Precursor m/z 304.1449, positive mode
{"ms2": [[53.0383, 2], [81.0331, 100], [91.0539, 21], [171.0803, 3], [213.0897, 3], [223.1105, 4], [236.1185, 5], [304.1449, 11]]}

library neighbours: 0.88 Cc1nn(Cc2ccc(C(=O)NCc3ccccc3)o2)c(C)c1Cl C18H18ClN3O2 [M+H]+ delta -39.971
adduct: [M+H]+
candidate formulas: C13H22ClF4N (-0.2 ppm), C11H19ClFN7 (+0.6 ppm), C19H17N3O (+1.5 ppm); 15 CHNOPSFCl formulas within 5 ppm
formula: C19H17N3O
fragments: 236.1185 C15H14N3+, 91.0539 C7H7+, 81.0331 C5H5O+
smiles: c1ccc(Cn2c(NCc3ccco3)nc3ccccc32)cc1
instrument: Orbitrap ID-X
collision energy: NCE 30%
